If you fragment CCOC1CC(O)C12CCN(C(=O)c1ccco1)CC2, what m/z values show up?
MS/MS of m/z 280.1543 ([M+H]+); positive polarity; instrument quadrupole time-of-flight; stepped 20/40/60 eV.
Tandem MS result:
77.0394 2 C6H5+
93.0706 3 C7H9+
95.0135 100 C5H3O2+
105.0706 5 C8H9+
123.0812 2 C8H11O+
124.0401 7 C6H6NO2+
188.1074 3 C12H14NO+
216.1029 17 C13H14NO2+
234.1131 19 C13H16NO3+
262.1442 3 C15H20NO3+
280.1555 70 C15H22NO4+
Ion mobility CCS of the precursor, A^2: 163.4
